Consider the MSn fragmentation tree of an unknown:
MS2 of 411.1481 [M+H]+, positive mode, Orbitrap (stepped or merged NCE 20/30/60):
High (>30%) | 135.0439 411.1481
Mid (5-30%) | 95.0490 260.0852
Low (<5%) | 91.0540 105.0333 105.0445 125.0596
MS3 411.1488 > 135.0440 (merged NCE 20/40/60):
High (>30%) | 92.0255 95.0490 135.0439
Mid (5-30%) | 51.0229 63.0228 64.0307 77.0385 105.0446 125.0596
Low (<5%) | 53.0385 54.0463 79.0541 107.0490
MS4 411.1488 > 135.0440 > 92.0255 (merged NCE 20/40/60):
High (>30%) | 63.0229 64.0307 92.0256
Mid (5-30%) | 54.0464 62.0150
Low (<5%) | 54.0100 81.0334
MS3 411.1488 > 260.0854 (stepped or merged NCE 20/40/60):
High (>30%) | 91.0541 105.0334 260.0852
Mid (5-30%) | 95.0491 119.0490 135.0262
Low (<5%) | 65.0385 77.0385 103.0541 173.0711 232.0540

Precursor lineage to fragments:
C21H23N4O3S+ -(C13H16N4OS)-> C8H7O2+ -(C2H3O)-> C6H4O+
C21H23N4O3S+ -(C8H9NO2)-> C13H14N3OS+
Q: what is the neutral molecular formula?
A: C21H22N4O3S
Q: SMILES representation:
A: CCn1c(CNC(=O)c2ccc(OC)cc2)nnc1SCC(=O)c1ccccc1
